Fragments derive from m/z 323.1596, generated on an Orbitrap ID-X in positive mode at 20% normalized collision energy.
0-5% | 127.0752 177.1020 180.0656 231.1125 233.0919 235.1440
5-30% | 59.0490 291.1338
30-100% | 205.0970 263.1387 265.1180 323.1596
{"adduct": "[M+H]+", "formula": "C16H22N2O5", "groups": "ester; amide; methoxy; pyridine", "smiles": "O=C(NC1(C(=O)OC)CCCC1)c1ccnc(OCCOC)c1"}
